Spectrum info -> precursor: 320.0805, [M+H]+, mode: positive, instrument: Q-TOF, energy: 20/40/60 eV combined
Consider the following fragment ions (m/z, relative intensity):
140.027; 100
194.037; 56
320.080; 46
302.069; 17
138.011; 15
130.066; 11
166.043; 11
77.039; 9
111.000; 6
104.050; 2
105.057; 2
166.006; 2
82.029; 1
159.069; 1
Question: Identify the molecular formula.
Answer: C15H14ClN3O3
Question: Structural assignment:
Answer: Cc1cc(C(=O)NC2CCN(c3ccccc3Cl)C2=O)on1
Question: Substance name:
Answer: N-[1-(2-chlorophenyl)-2-oxopyrrolidin-3-yl]-3-methyl-1,2-oxazole-5-carboxamide
